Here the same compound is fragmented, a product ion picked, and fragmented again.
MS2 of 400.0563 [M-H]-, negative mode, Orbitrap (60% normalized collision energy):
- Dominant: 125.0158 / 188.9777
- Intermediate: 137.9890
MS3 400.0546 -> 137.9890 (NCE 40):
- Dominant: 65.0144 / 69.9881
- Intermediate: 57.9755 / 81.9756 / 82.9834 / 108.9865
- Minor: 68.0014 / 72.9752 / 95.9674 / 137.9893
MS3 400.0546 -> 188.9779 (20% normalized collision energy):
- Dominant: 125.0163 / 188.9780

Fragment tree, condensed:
C16H19ClN3O3S2- -(C9H13N3OS)-> C7H6ClO2S-
Formula	C16H20ClN3O3S2
Smiles	CCN(CC)C(=O)Cc1csc(NS(=O)(=O)c2cccc(Cl)c2C)n1
